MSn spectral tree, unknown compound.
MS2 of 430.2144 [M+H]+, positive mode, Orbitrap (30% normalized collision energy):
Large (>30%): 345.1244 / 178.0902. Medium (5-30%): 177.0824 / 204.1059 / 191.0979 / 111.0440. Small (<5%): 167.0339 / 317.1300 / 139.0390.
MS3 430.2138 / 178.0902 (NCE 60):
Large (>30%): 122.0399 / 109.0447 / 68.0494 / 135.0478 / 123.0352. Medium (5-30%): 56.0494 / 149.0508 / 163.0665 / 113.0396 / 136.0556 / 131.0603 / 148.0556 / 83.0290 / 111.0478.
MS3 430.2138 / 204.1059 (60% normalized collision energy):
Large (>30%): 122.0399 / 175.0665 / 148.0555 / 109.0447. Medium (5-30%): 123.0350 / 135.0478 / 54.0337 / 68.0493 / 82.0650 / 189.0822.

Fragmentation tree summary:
C23H29FN3O4+, minus C13H18NO4 gives C10H11FN2+
1. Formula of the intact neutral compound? C23H28FN3O4
2. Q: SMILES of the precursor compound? O=C(COc1coc(CN2CCN(c3ccccc3F)CC2)cc1=O)NC1CCCC1
